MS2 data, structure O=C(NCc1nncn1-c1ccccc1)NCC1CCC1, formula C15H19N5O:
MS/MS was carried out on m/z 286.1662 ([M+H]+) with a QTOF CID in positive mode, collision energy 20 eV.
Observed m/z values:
#mz	Relative intensity	annotation
146.072	17	C8H8N3+
158.072	8	C9H8N3+
175.099	100	C9H11N4+
201.078	24	C10H9N4O+
286.167	3	C15H20N5O+
